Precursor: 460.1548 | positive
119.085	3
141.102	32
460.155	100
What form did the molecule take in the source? [M+H]+
Formulas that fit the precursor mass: C22H23ClFN5O3 (+0.4 ppm), C17H26ClF4N5OS (-1.6 ppm), C14H27ClFN7O5S (+1.8 ppm), C12H23F2N9O6S (+3.3 ppm), C21H28Cl2FN3O3 (-3.6 ppm); 130 CHNOPSFCl formulas within 5 ppm
Chemical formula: C22H23ClFN5O3
Precursor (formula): C22H24ClFN5O3+
Ring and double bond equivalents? 13
Inferred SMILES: COc1cc2ncnc(Nc3cccc(Cl)c3F)c2cc1OC(=O)N1CCN(C)CC1C
Instrument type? Orbitrap ID-X
Collision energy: NCE 15%
